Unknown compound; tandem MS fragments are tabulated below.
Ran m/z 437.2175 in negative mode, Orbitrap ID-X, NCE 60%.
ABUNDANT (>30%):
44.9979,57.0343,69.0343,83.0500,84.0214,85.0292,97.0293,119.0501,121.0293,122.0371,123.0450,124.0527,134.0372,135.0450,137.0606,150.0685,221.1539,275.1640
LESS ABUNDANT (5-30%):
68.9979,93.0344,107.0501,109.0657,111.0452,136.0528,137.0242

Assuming [M+HCOO]-, what neutral mass results? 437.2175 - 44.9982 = 392.2193 Da.
Of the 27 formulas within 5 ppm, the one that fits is C22H32O6 (-1.5 ppm, RDBE 7).
Main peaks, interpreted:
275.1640 C17H23O3-, loss of C6H10O5
135.0450 C8H7O2-, loss of C15H26O6
123.0450 C7H7O2-, loss of C16H26O6
122.0371 C7H6O2-, loss of C16H27O6
121.0293 C7H5O2-, loss of C16H28O6
85.0292 C4H5O2-, loss of C19H28O6
57.0343 C3H5O-, loss of C20H28O7
Likely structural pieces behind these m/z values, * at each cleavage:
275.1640 *C1OC1(*)CC1C(C)=CCC2C(C)(C(=O)O)CCCC12C
Identified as Epoxyphomalin C (C22H32O6); SMILES: C=C1C(O)C(O)C2(CC3C(C)=CCC4C(C)(C(=O)O)CCCC34C)OC2C1O
